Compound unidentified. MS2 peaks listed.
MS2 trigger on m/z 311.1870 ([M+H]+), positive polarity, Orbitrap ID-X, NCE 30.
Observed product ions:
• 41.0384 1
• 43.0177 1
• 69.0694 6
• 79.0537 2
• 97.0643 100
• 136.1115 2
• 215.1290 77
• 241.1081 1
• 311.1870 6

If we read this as [M+H]+, the neutral should be 311.1870 - 1.0073 = 310.1797 Da.
The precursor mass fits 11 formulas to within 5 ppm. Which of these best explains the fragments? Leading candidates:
C18H22N4O +1.2 ppm, 100%
C8H20F2N10O +2.5 ppm, 100%
C10H26N6O3S +3.3 ppm, 98%
Result: C18H22N4O (+1.2 ppm, RDBE 10). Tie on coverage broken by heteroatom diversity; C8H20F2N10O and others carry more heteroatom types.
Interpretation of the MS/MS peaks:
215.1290 C12H15N4+, loss of C6H8O
97.0643 C6H9O+, loss of C12H14N4
69.0694 C5H9+, loss of C13H14N4O
Substructures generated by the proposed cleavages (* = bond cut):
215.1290 *N1CC2CN(c3ccc(C#N)cn3)CC2C1
97.0643 *C(=O)C1CC1(C)C
69.0694 *C1CC1(C)C
Verdict: CC1(C)CC1C(=O)N1CC2CN(c3ccc(C#N)cn3)CC2C1 (formula C18H22N4O).
